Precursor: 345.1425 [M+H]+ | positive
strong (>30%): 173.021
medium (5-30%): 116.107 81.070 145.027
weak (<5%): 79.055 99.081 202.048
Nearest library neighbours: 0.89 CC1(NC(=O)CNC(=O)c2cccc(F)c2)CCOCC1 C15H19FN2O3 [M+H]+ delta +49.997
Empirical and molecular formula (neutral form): C16H19F3N2O3
Which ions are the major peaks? 173.021 C8H4F3O+; 116.107 C6H14NO+; 81.070 C6H9+
Write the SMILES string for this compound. O=C(CNC(=O)c1ccc(C(F)(F)F)cc1)NCCC1CCCO1
Molecule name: N-[2-(oxolan-2-yl)ethyl]-2-{[4-(trifluoromethyl)phenyl]formamido}acetamide
Instrument: Bruker timsTOF Pro 2
Collision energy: 40 eV
Collision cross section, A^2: 184.2
